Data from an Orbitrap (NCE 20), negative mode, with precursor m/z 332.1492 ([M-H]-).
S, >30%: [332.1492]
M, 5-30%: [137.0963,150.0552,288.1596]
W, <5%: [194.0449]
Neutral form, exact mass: 333.1576
Which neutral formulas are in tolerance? C11H26ClF2N5S (-0.2 ppm), C18H23NO5 (-3.4 ppm), C9H25F2N7S2 (-4.9 ppm); 19 CHNOPSFCl formulas within 5 ppm
Suggest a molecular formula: C18H23NO5
Identify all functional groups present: carboxylic acid, ester, amide, benzene ring
Annotated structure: CC(=O)Oc1ccc(NC(=O)CCC2CCCCC2)c(C(=O)O)c1
Compound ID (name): 5-(acetyloxy)-2-[(3-cyclohexylpropanoyl)amino]benzoic acid
